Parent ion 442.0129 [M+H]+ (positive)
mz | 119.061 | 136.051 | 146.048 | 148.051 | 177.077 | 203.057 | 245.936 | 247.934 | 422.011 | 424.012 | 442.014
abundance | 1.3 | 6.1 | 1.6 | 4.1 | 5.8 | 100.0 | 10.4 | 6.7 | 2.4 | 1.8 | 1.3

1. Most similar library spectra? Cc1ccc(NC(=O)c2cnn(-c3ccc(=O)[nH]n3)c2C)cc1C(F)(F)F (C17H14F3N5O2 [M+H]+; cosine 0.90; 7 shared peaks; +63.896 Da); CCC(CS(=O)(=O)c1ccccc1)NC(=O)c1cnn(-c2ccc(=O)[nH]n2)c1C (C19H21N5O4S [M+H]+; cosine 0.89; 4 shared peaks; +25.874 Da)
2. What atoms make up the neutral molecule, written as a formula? C16H11BrF3N5O2
3. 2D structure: c1cc(Br)c(C(F)(F)F)cc1NC(=O)c1cnn(-c2ccc(=O)[nH]n2)c1C
4. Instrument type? Bruker timsTOF Pro 2
5. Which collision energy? 40 eV
6. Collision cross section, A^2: 196.4
